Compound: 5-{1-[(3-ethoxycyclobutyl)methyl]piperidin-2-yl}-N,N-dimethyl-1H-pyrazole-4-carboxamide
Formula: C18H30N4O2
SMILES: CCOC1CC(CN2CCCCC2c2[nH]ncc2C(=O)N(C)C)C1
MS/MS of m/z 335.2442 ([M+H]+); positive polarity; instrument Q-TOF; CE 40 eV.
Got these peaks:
strong (>30%): 161.072 178.098 196.171 335.245
medium (5-30%): 84.082 85.065 96.082 133.077 135.056 176.083 182.155 190.098 192.114 206.129 235.156 244.145 289.203
weak (<5%): 160.088 163.088 290.187
